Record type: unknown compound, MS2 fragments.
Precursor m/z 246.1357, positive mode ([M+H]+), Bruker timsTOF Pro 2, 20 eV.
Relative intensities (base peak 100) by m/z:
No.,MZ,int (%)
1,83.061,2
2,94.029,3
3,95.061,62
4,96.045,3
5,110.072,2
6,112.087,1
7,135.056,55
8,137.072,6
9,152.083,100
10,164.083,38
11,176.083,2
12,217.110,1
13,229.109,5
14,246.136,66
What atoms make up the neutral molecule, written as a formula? C12H15N5O. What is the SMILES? Cc1ncc(C(=O)NCc2c[nH]nc2C)c(C)n1.
